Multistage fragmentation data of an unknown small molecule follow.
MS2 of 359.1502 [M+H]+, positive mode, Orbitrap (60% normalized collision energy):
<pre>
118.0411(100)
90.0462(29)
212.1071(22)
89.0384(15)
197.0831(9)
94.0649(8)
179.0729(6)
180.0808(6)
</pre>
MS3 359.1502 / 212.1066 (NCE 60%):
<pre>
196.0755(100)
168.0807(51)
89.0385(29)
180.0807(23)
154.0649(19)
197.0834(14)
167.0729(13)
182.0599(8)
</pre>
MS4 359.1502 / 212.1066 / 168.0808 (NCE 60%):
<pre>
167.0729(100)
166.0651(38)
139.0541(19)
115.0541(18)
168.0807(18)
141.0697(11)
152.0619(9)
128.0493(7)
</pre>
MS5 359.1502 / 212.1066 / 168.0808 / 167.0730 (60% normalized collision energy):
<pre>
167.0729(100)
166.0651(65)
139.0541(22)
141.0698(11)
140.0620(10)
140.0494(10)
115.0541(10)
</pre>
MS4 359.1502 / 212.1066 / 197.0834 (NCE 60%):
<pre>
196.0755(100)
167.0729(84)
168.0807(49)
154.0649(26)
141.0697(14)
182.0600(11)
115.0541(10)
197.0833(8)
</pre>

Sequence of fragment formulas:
C21H19N4O2+, minus C7H5N3O gives C14H14NO+, minus C2H4O gives C12H10N+, minus H gives C12H9N+
C21H19N4O2+, minus C7H5N3O gives C14H14NO+, minus CH3 gives C13H11NO+
{"formula": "C21H18N4O2", "smiles": "COc1ccccc1NC(=O)c1ccc(Cn2nnc3ccccc32)cc1"}
